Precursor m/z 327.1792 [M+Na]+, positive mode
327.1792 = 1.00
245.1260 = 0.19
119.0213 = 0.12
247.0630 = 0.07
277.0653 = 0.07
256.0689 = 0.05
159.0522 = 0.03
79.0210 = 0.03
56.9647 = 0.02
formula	C16H24N4O2
rdbe	7
smiles	COCC1(c2noc(CCn3cc(C)cn3)n2)CCCCC1
instrument	Orbitrap ID-X
collision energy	NCE 20/30/60 merged
